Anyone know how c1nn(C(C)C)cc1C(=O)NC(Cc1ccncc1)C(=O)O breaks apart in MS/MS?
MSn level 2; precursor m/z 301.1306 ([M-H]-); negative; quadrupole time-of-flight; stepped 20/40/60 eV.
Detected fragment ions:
78.0344 153 / 92.0499 553 / 104.0499 458 / 148.0403 999 / 152.0829 358 / 301.1303 915
Collision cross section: 178.2
